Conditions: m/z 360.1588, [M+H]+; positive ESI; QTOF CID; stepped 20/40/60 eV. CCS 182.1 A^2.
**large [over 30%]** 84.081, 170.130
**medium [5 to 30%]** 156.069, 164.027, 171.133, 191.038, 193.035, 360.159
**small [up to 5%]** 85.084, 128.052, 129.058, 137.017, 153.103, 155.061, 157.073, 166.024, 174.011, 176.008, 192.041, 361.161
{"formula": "C18H22ClN5O", "smiles": "O=C1NCCN1C1CCCN(Cc2c[nH]nc2-c2cccc(Cl)c2)C1"}
